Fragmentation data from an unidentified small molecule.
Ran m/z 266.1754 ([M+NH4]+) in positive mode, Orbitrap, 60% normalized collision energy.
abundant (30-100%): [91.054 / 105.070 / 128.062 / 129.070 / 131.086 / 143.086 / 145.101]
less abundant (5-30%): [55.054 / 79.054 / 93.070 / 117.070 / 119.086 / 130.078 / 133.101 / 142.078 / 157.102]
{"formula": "C15H20O3", "class": "Lipids and lipid-like molecules > Prenol lipids > Terpene lactones", "smiles": "C=C1C(=O)OC23C1CCC(C)C2CCC1(C)OC13", "name": "Arteannuin B"}
